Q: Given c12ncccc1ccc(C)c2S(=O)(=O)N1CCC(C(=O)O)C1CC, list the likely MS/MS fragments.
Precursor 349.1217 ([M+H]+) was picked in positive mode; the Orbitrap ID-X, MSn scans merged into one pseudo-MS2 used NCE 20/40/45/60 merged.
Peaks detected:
mz = [63.0229, 65.0385, 89.0385, 95.0490, 103.0541, 113.0385, 114.0464, 115.0541, 116.0494, 126.0913, 130.0650, 134.0600, 140.0495, 141.0572, 142.0650, 158.0599, 206.0270, 349.1212]
intensity = [66, 39, 116, 44, 36, 28, 27, 276, 48, 30, 67, 60, 31, 255, 999, 173, 167, 260]
ion = ["C5H3+", "C5H5+", "", "C6H7O+", "", "C9H5+", "", "", "", "C7H12NO+", "C9H8N+", "", "C10H6N+", "", "C10H8N+", "", "C10H8NO2S+", "C17H21N2O4S+"]
